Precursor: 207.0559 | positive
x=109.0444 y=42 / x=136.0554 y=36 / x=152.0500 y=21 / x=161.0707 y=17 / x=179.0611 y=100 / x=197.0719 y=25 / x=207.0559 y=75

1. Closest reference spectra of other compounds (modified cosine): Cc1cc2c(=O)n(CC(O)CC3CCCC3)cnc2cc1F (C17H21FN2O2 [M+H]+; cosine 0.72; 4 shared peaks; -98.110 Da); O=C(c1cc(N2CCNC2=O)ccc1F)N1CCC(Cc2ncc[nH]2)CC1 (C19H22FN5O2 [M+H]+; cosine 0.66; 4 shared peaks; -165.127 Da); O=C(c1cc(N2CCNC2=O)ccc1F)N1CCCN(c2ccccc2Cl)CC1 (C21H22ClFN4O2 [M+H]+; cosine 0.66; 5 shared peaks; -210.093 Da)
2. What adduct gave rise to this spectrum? [M+H-H2O]+
3. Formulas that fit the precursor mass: C6H8N8S (-0.3 ppm), C5H10ClFN6O (+1.4 ppm), C10H9FN2O3 (-2.4 ppm), C11H13O3P (-4.7 ppm); 7 CHNOPSFCl formulas within 5 ppm
4. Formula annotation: C10H9FN2O3
5. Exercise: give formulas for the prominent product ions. 179.0611 C9H8FN2O+; 136.0554 C8H7FN+; 109.0444 C7H6F+
6. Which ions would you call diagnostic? 109.0444 = fluorobenzyl
7. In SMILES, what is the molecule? O=C(O)c1cc(N2CCNC2=O)ccc1F
8. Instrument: Orbitrap ID-X
9. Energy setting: 30% (normalized)
